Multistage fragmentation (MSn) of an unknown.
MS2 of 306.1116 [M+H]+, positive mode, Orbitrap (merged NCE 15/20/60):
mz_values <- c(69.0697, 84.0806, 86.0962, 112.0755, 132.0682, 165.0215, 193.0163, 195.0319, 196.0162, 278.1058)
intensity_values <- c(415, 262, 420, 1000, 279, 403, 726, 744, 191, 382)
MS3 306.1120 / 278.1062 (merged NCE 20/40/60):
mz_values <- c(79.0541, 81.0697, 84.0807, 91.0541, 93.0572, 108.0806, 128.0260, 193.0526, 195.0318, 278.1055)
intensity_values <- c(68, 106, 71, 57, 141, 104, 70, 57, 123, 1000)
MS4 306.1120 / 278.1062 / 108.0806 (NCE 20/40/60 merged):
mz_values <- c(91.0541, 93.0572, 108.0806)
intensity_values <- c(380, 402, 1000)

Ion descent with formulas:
C14H17ClN5O+, minus N2 gives C14H17ClN3O+
Molecular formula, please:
C14H16ClN5O
Report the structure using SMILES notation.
Nc1c(C(=O)N2CCCCC2)nnn1-c1cccc(Cl)c1
